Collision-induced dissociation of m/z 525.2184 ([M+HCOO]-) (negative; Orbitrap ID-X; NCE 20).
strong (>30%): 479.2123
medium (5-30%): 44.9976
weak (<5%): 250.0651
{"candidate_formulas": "C21H35F2N2O6P (+0.2 ppm), C26H32N4O3S (+1.4 ppm), C24H39Cl2FO4 (-1.6 ppm), C21H32F4N4O2S (+4.1 ppm), C25H36O7S (+4.2 ppm); 121 CHNOPSFCl formulas within 5 ppm", "formula": "C26H32N4O3S", "fragments": "479.2123 C26H31N4O3S-", "smiles": "Cc1cc(C)c(NC(=O)C2CCN(S(=O)(=O)c3c(C)nn(-c4ccccc4)c3C)CC2)c(C)c1", "name": "1-[(3,5-DIMETHYL-1-PHENYL-1H-PYRAZOL-4-YL)SULFONYL]-N-(2,4,6-TRIMETHYLPHENYL)PIPERIDINE-4-CARBOXAMIDE"}
